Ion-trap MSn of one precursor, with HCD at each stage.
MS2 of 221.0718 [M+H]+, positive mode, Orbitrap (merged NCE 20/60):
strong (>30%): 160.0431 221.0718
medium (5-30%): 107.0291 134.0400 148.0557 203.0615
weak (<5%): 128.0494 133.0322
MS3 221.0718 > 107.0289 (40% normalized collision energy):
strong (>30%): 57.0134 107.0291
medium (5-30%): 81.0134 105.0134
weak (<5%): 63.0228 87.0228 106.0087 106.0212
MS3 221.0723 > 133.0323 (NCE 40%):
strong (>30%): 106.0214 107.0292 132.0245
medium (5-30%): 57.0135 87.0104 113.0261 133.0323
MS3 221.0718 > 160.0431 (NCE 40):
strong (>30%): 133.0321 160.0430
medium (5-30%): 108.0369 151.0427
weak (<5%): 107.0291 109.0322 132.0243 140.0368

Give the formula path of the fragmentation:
C11H10FN2O2+ -(C2H5O2)-> C9H5FN2+
Q: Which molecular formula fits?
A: C11H9FN2O2
Q: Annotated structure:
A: Cc1cc(C(=O)O)nn1-c1cccc(F)c1
